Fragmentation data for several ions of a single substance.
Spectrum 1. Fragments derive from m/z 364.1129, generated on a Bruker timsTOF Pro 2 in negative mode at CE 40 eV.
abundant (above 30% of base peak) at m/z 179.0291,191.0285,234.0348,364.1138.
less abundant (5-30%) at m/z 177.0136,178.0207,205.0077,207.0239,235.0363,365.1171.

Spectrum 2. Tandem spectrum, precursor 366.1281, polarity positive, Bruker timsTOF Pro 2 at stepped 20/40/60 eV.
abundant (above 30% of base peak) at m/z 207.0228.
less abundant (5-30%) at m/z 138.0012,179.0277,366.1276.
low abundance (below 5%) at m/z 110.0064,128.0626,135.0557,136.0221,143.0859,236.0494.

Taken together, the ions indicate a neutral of 365.1202 from 364.1129 as [M-H]-, 365.1208 from 366.1281 as [M+H]+.
FORMULA: C20H19N3O2S
FRAGMENTS: from the [M+H]+ precursor, 179.0277 C8H7N2OS+
SMILES: Cc1nc2sc(C(=O)N3CC=C(c4ccccc4)CC3)c(C)c2c(=O)[nH]1
